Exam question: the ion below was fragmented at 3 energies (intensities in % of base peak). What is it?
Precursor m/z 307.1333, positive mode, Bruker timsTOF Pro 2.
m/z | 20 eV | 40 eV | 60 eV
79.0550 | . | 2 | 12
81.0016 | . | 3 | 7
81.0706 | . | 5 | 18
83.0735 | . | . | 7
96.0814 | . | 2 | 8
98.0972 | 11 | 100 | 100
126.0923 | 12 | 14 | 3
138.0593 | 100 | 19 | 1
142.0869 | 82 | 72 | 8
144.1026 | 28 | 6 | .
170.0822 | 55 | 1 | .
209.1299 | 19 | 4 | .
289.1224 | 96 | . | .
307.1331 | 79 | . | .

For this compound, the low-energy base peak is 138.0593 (C4H12NO2S+) and the high-energy base peak is 98.0972 (C6H12N+).
- Adduct: [M+H]+
- Label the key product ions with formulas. 289.1224 C12H21N2O4S+; 209.1299 C11H17N2O2+; 170.0822 C8H12NO3+; 144.1026 C7H14NO2+; 142.0869 C7H12NO2+; 138.0593 C4H12NO2S+; 126.0923 C7H12NO+; 98.0972 C6H12N+
- Which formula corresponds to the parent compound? C12H22N2O5S
- Inferred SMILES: CC1CCN(C(=O)NCC(C)S(C)(=O)=O)CC1C(=O)O
